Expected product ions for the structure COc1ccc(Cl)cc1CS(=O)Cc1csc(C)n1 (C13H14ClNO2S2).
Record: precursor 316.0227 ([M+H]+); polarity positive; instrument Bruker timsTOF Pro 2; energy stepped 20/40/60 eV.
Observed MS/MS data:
89.039 120 C7H5+
91.055 41 C7H7+
99.000 65 C5H4Cl+
112.022 25 C5H6NS+
113.030 95 C5H7NS+
125.016 731 C7H6Cl+
127.031 65 C7H8Cl+
155.027 999 C8H8ClO+
316.023 41 C13H15ClNO2S2+
Collision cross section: 159.0
